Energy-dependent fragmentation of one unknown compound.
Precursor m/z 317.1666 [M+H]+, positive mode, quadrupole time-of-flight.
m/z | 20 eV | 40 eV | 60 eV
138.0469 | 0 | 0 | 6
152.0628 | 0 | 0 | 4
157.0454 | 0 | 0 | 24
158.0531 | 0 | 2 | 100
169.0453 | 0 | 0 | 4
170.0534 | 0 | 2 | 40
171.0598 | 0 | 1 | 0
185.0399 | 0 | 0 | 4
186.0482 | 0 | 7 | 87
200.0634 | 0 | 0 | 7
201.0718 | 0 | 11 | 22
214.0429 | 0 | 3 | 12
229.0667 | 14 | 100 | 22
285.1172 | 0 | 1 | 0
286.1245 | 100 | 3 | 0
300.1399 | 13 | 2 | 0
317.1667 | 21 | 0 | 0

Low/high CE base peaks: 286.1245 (C17H17FNO2+) / 158.0531 (C11H7F+).
fragments: 300.1399 C18H19FNO2+; 286.1245 C17H17FNO2+; 229.0667 C14H10FO2+; 214.0429 C13H7FO2+; 201.0718 C13H10FO+; 186.0482 C12H7FO+; 170.0534 C12H7F+; 158.0531 C11H7F+
formula: C18H21FN2O2
smiles: COc1ccc(-c2ccc(C(=O)N(C)C(C)CN)c(F)c2)cc1
